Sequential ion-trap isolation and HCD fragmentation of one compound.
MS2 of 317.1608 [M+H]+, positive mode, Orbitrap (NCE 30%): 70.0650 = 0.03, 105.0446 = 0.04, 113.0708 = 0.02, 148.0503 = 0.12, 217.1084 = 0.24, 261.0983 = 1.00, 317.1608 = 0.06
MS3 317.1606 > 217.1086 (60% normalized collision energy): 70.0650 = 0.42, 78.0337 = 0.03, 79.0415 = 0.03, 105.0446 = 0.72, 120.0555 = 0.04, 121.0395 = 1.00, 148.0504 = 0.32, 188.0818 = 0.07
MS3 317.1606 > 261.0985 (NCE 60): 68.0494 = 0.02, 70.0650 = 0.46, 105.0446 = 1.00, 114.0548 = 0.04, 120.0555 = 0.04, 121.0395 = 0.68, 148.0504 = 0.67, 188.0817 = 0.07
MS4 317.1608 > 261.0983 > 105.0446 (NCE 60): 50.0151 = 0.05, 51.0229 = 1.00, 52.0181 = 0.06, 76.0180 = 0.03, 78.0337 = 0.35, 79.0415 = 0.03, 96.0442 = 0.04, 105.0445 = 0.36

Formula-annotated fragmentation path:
C16H21N4O3+ -(C5H8O2)-> C11H13N4O+
C16H21N4O3+ -(C4H8)-> C12H13N4O3+ -(C6H8N2O3)-> C6H5N2+
Anyone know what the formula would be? C16H20N4O3
Please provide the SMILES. CC(C)(C)OC(=O)N1CCCC1c1nc(-c2ccncc2)no1
